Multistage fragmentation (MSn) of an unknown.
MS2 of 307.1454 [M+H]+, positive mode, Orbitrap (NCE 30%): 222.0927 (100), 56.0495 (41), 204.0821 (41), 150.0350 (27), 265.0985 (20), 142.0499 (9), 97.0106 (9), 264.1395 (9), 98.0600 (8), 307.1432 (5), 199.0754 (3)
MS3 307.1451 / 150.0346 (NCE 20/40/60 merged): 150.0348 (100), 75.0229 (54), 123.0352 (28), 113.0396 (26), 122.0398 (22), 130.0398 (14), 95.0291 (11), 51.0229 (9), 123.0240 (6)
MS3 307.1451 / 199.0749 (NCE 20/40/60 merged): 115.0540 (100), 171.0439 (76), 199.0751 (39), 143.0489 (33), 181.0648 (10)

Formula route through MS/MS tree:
C16H20FN2O3+, minus C8H15NO2 gives C8H5FNO+
C16H20FN2O3+, minus C3H9FN2O gives C13H11O2+
FORMULA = C16H19FN2O3
SMILES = c1cccc(C2NC(=O)N(C)C(C)=C2C(=O)OC(C)C)c1F
